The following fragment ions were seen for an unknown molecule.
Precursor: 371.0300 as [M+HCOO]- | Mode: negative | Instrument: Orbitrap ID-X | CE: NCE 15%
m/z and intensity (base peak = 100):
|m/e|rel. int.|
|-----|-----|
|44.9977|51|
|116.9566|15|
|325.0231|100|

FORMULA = C14H15ClN2OS2
SMILES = O=C(NC1CCN(Cc2ccsc2)C1)c1ccc(Cl)s1
